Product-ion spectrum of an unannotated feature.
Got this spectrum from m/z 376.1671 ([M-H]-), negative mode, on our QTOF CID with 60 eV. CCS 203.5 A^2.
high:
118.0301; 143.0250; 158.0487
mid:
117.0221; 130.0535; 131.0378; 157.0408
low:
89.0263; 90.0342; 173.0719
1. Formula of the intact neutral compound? C22H23N3O3
2. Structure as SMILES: COc1cccc(-c2cc(C(=O)NCC3CCOC3c3ccccc3)[nH]n2)c1
